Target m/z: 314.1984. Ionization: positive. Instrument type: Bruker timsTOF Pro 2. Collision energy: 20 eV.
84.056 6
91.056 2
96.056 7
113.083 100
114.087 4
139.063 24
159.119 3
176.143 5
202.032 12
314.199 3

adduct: [M+H]+
candidate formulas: C15H28N3O2P (-2.5 ppm), C17H23N5O (+2.8 ppm), C16H28ClN3O (-3.1 ppm), C12H29FN3O3P (-6.2 ppm), C12H23F4N5 (+6.9 ppm); 16 CHNOPSFCl formulas within 10 ppm
formula: C17H23N5O
fragments: 139.063 C5H7N4O+; 113.083 C4H9N4+; 96.056 C4H6N3+
diagnostic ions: 91.056 = benzyl/tropylium
rdbe: 9
name: 3-[(1-benzylcyclobutyl)methyl]-1-[(1-methyl-1H-1,2,4-triazol-5-yl)methyl]urea
smiles: Cn1ncnc1CNC(=O)NCC1(Cc2ccccc2)CCC1
